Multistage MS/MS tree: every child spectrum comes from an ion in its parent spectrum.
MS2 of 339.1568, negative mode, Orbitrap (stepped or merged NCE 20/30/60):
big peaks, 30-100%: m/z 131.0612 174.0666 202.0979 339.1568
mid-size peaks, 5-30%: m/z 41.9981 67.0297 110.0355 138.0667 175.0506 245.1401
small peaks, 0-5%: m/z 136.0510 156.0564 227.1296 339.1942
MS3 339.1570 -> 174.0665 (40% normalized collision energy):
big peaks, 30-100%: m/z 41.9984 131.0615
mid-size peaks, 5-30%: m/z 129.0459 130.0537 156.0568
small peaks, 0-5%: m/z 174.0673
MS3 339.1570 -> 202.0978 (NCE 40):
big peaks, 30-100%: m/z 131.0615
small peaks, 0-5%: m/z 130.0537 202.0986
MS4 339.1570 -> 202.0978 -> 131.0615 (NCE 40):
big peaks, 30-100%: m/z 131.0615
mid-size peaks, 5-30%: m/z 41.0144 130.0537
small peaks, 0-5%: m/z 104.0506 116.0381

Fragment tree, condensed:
C17H19N6O2- -(C8H11N3O)-> C9H8N3O-
C17H19N6O2- -(C6H7N3O)-> C11H12N3O- -(C3H5NO)-> C8H7N2-
ADDUCT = [M-H]-
FORMULA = C17H20N6O2
SMILES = CCN(CCNC(=O)c1ccn[nH]1)C(=O)c1cc(C)cc2cn[nH]c12
